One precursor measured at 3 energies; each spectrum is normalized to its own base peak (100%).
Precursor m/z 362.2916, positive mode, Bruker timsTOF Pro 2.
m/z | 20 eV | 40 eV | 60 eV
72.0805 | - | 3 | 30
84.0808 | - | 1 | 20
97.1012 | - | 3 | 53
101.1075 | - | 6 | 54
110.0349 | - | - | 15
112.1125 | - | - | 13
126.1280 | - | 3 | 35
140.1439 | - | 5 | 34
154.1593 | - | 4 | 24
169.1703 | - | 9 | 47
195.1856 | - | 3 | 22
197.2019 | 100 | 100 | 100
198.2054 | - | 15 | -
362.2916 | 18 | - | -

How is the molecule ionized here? [M+H]+
What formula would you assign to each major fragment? 197.2019 C12H25N2+, 195.1856 C12H23N2+, 169.1703 C10H21N2+, 154.1593 C10H20N+, 140.1439 C9H18N+, 126.1280 C8H16N+, 112.1125 C7H14N+, 110.0349 C4H4N3O+
Anyone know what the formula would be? C20H35N5O
Putative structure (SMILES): c1nn(CC(C)C)cc1NC(=O)N1CCCN(CC2CCCCC2)CC1
